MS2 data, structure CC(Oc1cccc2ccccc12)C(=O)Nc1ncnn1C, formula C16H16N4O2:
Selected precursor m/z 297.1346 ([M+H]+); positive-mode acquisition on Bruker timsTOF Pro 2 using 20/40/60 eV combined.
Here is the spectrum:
# mz | INTENSITY | annotation
125.083 | 999 | C5H9N4+
99.067 | 987 | C3H7N4+
98.059 | 639 | 
154.086 | 594 | 
97.051 | 446 | C3H5N4+
171.081 | 268 | C12H11O+
125.046 | 193 | C4H5N4O+
297.135 | 184 | C16H17N4O2+
128.062 | 140 | C10H8+
152.063 | 91 | C12H8+
127.055 | 70 | C10H7+
199.076 | 70 | C13H11O2+
143.086 | 58 | C11H11+
136.075 | 38 | 
115.054 | 31 | C9H7+
110.072 | 29 | 
279.125 | 28 | C16H15N4O+
70.041 | 25 | C2H4N3+
111.079 | 21 | 
